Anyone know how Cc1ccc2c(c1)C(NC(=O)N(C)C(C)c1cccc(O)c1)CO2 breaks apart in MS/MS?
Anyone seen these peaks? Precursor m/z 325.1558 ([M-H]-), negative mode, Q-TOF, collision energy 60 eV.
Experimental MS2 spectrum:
[119.0507 999]
[120.0460 139]
[107.0510 120]
[150.0932 104]
[93.0354 38]
[131.0511 29]
[121.0660 27]
